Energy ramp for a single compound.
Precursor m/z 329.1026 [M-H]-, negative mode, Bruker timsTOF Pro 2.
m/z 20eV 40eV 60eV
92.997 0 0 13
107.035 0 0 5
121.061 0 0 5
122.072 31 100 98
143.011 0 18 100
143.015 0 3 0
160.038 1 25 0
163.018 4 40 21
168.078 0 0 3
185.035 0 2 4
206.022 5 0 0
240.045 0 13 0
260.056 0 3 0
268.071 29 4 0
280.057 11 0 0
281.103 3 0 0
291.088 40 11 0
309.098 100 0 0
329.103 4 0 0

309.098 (C14H12F3N4O-) rules the low-energy spectrum, and 143.011 (C7H2F3-) rules the high-energy one.
FRAGMENTS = 309.098 C14H12F3N4O-; 280.057 C12H7F3N4O-; 268.071 C12H9F3N3O-; 163.018 C7H3F4-; 160.038 C7H5F3N-; 143.011 C7H2F3-; 122.072 C6H8N3-
FORMULA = C14H14F4N4O
SMILES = CCC(NC(=O)c1cccc(C(F)(F)F)c1F)c1nc(C)n[nH]1
